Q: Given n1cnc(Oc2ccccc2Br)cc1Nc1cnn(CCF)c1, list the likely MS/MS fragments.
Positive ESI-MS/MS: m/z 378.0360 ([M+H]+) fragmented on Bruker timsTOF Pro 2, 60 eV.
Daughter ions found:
* 104.0505; 18
* 106.0408; 57
* 118.0419; 7
* 134.0353; 7
* 144.0447; 10
* 145.0529; 21
* 152.0627; 100
* 154.9499; 28
* 159.0676; 7
* 170.0480; 10
* 171.0563; 21
* 179.0735; 28
* 180.0578; 18
* 181.9608; 26
* 183.9765; 15
* 198.0677; 10
* 225.0777; 12
* 271.0993; 14
* 277.9928; 13
Collision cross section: 171.5
